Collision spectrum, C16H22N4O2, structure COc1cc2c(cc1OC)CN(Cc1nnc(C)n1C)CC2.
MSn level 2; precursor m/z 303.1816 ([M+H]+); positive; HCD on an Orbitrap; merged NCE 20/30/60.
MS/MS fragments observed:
**≤ 5 %** 146.072 [C10H10O+],160.076 [C10H10NO+],178.099 [C11H14O2+],179.107 [C11H15O2+],190.086 [C11H12NO2+],191.094 [C11H13NO2+]
**5–30 %** 164.083 [C10H12O2+],165.091 [C10H13O2+],174.091 [C11H12NO+],175.099 [C11H13NO+],177.091 [C11H13O2+],303.181 [C16H23N4O2+]
**> 30 %** 206.118 [C12H16NO2+]
